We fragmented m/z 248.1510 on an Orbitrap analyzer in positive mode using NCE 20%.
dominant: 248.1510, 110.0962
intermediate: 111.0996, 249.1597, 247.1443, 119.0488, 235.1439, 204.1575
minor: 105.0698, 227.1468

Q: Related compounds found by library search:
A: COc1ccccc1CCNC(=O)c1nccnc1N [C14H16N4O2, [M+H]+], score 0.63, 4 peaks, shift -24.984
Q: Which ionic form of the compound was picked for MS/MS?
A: [M]+
Q: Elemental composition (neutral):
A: C14H20N2O2
